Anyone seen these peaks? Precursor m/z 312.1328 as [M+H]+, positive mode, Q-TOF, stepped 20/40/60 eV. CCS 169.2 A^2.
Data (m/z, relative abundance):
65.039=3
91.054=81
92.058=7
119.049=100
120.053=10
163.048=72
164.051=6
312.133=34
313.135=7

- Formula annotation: C15H16F3N3O
- Interpreted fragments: 163.048 C6H6F3N2+, 119.049 C8H7O+, 91.054 C7H7+
- What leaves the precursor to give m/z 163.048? C9H11NO
- Output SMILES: CN(Cc1nccn1CC(F)(F)F)C(=O)c1cccc(C)c1
